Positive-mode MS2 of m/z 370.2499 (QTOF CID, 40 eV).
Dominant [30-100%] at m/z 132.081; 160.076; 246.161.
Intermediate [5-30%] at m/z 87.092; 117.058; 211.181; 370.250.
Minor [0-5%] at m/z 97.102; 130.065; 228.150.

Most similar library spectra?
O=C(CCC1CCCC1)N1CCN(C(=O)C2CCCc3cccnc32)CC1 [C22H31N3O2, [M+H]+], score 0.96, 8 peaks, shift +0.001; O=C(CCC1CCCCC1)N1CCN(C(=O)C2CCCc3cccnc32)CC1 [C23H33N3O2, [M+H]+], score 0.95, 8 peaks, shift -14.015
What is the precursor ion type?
[M+H]+
Candidate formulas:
C13H33FN7O2P (+2.4 ppm), C22H31N3O2 (+2.7 ppm), C20H30F3N3 (+9.3 ppm), C18H27N9 (+10.0 ppm); 32 CHNOPSFCl formulas within 10 ppm
Candidate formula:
C22H31N3O2
What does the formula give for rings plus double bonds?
9
Structural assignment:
C1CN(C(=O)C2CCCc3cccnc32)CCN1C(=O)CC1CCCCC1
